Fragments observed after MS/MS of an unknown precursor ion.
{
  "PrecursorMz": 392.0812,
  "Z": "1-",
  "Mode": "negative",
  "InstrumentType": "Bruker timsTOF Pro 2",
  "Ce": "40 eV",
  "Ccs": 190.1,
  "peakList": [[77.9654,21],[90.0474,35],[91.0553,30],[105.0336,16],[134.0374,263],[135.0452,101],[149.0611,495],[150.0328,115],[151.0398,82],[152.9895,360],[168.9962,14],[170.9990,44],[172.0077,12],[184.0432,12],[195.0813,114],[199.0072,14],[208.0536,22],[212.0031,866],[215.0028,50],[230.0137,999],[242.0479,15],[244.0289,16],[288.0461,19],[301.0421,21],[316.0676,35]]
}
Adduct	[M-H]-
Formula	C18H19NO7S
Groups	carboxylic acid, ester, methoxy, sulfonamide, benzene ring
Name	4-{2-[2-methoxy-5-(methoxycarbonyl)benzenesulfonamido]ethyl}benzoic acid
Smiles	COC(=O)c1ccc(OC)c(S(=O)(=O)NCCc2ccc(C(=O)O)cc2)c1
